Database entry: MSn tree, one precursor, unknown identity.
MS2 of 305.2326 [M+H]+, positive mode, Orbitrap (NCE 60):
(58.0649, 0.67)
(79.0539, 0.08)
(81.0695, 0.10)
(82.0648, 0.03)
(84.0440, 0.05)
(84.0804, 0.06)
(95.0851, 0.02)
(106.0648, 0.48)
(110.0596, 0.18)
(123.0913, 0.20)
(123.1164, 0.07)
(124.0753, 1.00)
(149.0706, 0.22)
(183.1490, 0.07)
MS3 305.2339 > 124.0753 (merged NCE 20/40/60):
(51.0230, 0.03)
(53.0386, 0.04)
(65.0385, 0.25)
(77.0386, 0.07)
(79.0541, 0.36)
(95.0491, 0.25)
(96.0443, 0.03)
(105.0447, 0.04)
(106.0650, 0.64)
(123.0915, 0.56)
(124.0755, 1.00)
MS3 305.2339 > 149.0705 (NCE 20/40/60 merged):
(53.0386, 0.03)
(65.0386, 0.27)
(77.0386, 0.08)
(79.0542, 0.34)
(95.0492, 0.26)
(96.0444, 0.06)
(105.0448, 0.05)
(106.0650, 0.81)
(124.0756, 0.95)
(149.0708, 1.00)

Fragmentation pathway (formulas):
C17H29N4O+ -(C10H19N3)-> C7H10NO+
C17H29N4O+ -(C9H20N2)-> C8H9N2O+
FORMULA: C17H28N4O
SMILES: Cc1cccnc1CNC(=O)NC1CC(C)(C)NC(C)(C)C1
NAME: 3-[(3-methylpyridin-2-yl)methyl]-1-(2,2,6,6-tetramethylpiperidin-4-yl)urea
